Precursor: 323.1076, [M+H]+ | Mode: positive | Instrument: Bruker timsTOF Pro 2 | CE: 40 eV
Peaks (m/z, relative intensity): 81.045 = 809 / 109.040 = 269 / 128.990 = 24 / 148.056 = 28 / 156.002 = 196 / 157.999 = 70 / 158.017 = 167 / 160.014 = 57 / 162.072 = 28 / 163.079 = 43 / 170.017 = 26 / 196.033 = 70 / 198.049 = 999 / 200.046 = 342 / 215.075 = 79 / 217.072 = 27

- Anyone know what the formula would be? C15H16ClFN4O
- Top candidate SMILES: O=C(Cc1ccn[nH]1)NC1CCN(c2ccc(F)c(Cl)c2)C1
